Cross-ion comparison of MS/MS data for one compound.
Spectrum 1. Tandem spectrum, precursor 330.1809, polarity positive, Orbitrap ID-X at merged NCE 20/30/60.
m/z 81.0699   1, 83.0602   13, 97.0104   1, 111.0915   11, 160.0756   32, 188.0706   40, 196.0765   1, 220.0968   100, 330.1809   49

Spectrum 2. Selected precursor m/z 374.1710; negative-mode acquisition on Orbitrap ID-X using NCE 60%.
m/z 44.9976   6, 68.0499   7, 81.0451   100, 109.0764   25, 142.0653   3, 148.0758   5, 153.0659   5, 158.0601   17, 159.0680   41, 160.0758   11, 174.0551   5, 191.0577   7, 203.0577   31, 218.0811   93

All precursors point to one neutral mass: 329.1736 from 330.1809 as [M+H]+; 329.1728 from 374.1710 as [M+HCOO]-.
formula	C18H23N3O3
fragments	from the [M+HCOO]- precursor, 218.0811 C12H12NO3-; 203.0577 C11H9NO3-; 159.0680 C10H9NO-; 109.0764 C6H9N2-; 81.0451 C4H5N2-
smiles	CCn1cc(C2C(C(=O)OC)=C(C)NC3=C2C(=O)CCC3)c(C)n1
name	methyl 4-(1-ethyl-3-methyl-1H-pyrazol-4-yl)-2-methyl-5-oxo-1,4,5,6,7,8-hexahydro-3-quinolinecarboxylate
